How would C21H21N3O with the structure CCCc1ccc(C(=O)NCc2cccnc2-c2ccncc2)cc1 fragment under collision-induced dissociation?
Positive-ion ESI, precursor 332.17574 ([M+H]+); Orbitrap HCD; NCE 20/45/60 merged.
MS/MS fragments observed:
#m/z,intensity,ion
91.05401,0.028,C7H7+
142.06501,0.116,C10H8N+
147.08033,0.189,C10H11O+
160.07560,0.028,C10H10NO+
168.06825,0.165,C11H8N2+
169.07601,0.789,C11H9N2+
332.17557,1.000,C21H22N3O+
